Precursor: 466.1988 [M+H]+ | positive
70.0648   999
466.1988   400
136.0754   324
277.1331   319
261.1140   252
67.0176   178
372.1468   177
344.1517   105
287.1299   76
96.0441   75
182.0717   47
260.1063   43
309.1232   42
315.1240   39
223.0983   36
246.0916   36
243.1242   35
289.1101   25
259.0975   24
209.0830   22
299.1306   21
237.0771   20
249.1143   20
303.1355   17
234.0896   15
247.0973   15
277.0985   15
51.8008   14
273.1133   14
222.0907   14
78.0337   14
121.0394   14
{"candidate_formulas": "C26H23N7O2 (+0.4 ppm), C17H31F4N3O5S (-1.1 ppm), C19H35ClF3NO4S (-2.6 ppm), C13H34Cl2N9O3P (+3.4 ppm); 104 CHNOPSFCl formulas within 5 ppm", "formula": "C26H23N7O2", "diagnostic_ions": "70.0648 = pyrrolinium (proline/pyrrolidine immonium)", "smiles": "n1ccn2c(C3CCCN3C(=O)C#CC)nc(-c3ccc(C(=O)Nc4ccccn4)cc3)c2c1N", "name": "Acalabrutinib", "instrument": "Orbitrap ID-X", "collision_energy": "merged NCE 20/45/60"}
